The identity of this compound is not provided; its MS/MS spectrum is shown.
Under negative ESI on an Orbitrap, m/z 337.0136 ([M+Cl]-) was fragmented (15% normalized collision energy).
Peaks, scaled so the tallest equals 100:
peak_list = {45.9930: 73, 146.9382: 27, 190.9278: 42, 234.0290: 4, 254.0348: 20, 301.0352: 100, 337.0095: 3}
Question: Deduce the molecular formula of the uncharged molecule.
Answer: C8H7F5N4O3
Question: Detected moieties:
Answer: amide; nitro; imidazole; trifluoromethyl
Question: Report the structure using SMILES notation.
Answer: O=C(Cn1ccnc1[N+](=O)[O-])NCC(F)(F)C(F)(F)F
Question: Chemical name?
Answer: EF-5
